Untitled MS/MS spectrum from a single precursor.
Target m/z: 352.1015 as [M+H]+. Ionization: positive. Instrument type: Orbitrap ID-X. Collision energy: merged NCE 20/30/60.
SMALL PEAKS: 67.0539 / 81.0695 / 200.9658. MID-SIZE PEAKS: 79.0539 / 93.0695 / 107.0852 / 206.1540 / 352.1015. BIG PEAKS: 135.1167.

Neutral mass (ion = [M+H]+): 352.1015 - 1.0073 = 351.0942 Da.
The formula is C16H22BrN3O (-1.1 ppm, RDBE 7).
Which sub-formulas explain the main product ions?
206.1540 C13H20NO+, loss of C3H3BrN2
135.1167 C10H15+, loss of C6H8BrN3O
107.0852 C8H11+, loss of C8H12BrN3O
93.0695 C7H9+, loss of C9H14BrN3O
79.0539 C6H7+, loss of C10H16BrN3O
Fragment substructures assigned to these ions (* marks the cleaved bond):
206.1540 *CCC(=O)NC12CC3CC(CC(C3)C1)C2
135.1167 *C12CC3CC(CC(C3)C1)C2
This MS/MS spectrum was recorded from C12CC3CC(C1)CC(NC(=O)CCn1cc(Br)cn1)(C2)C3, which has the formula C16H22BrN3O.
The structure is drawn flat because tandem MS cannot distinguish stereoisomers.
